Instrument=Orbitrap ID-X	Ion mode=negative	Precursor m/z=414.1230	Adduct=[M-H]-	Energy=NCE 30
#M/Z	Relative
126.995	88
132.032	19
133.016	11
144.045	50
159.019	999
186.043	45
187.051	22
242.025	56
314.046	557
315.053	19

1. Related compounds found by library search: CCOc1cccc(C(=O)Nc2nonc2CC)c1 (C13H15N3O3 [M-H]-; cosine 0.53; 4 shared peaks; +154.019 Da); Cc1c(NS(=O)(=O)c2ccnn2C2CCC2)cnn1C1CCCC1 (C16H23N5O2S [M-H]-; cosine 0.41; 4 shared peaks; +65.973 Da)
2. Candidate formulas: C21H22ClN3O4 (+0.9 ppm), C19H24ClF2N3OS (+1.5 ppm), C17H23F2N5OS2 (-2.2 ppm), C19H18FN5O5 (+2.6 ppm); 83 CHNOPSFCl formulas within 5 ppm
3. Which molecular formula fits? C21H22ClN3O4
4. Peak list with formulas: 159.019 C8H3N2O2-; 144.045 C9H6NO-; 126.995 C6H4ClO-
5. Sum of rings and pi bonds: 12
6. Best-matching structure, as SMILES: CC(Oc1ccccc1Cl)C(=O)Nc1ccc2onc(CN3CCOCC3)c2c1
